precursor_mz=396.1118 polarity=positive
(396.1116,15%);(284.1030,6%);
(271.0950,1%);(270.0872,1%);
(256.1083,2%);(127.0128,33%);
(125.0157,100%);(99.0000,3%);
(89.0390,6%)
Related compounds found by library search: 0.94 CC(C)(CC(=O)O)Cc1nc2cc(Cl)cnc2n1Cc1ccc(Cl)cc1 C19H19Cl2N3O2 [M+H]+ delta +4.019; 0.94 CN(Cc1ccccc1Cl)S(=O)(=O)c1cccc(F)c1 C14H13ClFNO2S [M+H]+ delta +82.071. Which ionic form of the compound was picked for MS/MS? [M+H]+. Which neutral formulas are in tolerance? C18H25Cl2F2NS (-1.9 ppm), C21H18ClN3O3 (+2.2 ppm), C19H14F5N3O (-3.0 ppm), C27H13N3O (-3.4 ppm), C11H15F6N5O4 (+4.3 ppm); 163 CHNOPSFCl formulas within 10 ppm. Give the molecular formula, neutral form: C21H18ClN3O3. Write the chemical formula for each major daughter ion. 284.1030 C15H14N3O3+; 125.0157 C7H6Cl+; 89.0390 C7H5+. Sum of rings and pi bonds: 14. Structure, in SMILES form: Cc1cc(C(=O)Nc2ccc3c(c2)CCC(=O)N3Cc2ccc(Cl)cc2)on1. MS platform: Bruker timsTOF Pro 2. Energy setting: 20/40/60 eV combined. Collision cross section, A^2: 203.6.
